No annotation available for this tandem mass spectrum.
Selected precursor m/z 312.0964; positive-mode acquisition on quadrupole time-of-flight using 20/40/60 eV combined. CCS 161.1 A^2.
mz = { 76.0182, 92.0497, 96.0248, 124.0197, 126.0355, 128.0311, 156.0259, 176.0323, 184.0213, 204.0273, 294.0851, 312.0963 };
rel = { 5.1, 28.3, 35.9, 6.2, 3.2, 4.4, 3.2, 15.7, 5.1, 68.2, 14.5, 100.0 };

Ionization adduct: [M+H]+
Exact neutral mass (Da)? 311.0882
Ion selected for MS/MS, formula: C14H13F3N3O2+
Annotate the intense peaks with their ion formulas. 204.0273 C8H5F3NO2+; 176.0323 C7H5F3NO+; 92.0497 C6H6N+
What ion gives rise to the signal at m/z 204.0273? C8H5F3NO2+
Lost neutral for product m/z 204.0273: C6H8N2
Provide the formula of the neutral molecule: C14H12F3N3O2
Unsaturation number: 9
Substructures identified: amide; pyridine; trifluoromethyl
Best-matching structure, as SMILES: Cc1ccnc(NC(=O)c2cccnc2OCC(F)(F)F)c1
